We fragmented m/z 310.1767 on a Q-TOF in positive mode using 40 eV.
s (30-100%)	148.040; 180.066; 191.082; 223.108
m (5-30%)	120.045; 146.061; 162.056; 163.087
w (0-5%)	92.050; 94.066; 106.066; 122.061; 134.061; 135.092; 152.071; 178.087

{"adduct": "[M+H]+", "formula": "C15H23N3O4", "smiles": "C(C(=O)NCCC)N1CCC(c2ocnc2C(=O)OC)CC1", "name": "methyl 5-{1-[(propylcarbamoyl)methyl]piperidin-4-yl}-1,3-oxazole-4-carboxylate"}
